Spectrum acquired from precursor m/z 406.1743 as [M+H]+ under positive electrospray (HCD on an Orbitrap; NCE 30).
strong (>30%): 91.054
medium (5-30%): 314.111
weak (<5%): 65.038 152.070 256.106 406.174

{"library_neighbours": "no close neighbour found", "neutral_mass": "405.1664", "formula": "C21H22F3N3O2", "smiles": "C(OCc1ccccc1)C(=O)N1CCC2CN(c3ccc(C(F)(F)F)cn3)CC21", "name": "2-(benzyloxy)-1-{5-[5-(trifluoromethyl)pyridin-2-yl]-octahydropyrrolo[3,4-b]pyrrol-1-yl}ethan-1-one"}
